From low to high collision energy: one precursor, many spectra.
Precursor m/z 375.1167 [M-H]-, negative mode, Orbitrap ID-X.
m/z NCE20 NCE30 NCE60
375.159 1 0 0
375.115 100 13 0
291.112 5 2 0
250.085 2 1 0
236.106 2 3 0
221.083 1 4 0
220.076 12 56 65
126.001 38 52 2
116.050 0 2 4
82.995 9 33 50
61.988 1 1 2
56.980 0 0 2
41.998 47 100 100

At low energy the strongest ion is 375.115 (C22H19N2O2S-), but at high energy 41.998 (CNO-) outgrows it.
formula	C22H20N2O2S
smiles	c1cc(C(CNC(=O)c2cccs2)c2c[nH]c3ccccc23)ccc1OC
